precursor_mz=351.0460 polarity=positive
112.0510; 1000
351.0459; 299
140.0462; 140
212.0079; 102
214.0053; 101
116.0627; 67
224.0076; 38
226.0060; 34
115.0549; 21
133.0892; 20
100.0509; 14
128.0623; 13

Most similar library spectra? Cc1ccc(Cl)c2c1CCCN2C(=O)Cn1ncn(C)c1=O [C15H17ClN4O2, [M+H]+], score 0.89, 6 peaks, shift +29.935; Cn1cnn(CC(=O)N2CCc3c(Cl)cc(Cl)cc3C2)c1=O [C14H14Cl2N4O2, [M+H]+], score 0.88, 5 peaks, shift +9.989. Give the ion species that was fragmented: [M+H]+. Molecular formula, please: C14H15BrN4O2. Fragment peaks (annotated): 224.0076 C10H11BrN+, 212.0079 C9H11BrN+, 140.0462 C5H6N3O2+, 116.0627 C9H8+, 112.0510 C4H6N3O+. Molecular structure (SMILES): Cn1cnn(CC(=O)N2CCc3cc(Br)ccc3C2)c1=O. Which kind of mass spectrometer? Bruker timsTOF Pro 2. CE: stepped 20/40/60 eV. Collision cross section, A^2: 173.3.
